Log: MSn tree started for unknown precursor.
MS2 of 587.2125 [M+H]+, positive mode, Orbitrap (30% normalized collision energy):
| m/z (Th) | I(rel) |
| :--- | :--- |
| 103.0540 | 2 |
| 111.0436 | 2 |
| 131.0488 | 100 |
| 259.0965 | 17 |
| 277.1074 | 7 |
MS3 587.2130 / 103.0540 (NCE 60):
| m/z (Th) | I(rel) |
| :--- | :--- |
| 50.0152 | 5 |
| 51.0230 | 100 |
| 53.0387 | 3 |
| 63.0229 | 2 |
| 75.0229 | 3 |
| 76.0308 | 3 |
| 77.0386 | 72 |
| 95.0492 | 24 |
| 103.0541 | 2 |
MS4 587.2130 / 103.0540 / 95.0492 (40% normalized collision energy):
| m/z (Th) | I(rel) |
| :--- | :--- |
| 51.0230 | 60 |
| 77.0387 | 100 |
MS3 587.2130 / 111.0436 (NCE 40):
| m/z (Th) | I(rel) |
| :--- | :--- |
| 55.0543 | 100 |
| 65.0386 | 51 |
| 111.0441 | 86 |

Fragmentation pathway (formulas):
C30H35O12+, minus C22H28O12 gives C8H7+
C30H35O12+, minus C24H28O10 gives C6H7O2+
FORMULA: C30H34O12
SMILES: c1cccc(C=CC(=O)OC2C(OCC3OC(OC(=O)C=Cc4ccccc4)C(O)C(O)C3O)OC(C)C(O)C2O)c1
